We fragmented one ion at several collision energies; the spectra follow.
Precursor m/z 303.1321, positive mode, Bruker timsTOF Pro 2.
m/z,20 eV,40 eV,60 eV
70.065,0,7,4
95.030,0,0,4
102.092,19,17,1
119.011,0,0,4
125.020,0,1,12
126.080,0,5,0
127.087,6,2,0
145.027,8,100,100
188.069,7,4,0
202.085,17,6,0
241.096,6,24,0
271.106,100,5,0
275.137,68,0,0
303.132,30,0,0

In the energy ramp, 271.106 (C13H14F3N2O+) starts as the base peak and 145.027 (C7H4F3+) ends as it.
Question: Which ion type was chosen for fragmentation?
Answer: [M+H]+
Question: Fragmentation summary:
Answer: 275.137 C13H18F3N2O+; 271.106 C13H14F3N2O+; 241.096 C12H12F3N2+; 202.085 C10H11F3N+; 145.027 C7H4F3+; 125.020 C7H3F2+; 102.092 C5H12NO+
Question: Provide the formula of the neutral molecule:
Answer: C14H17F3N2O2
Question: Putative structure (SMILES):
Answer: COCCN1CCN(Cc2cc(F)c(F)cc2F)CC1=O
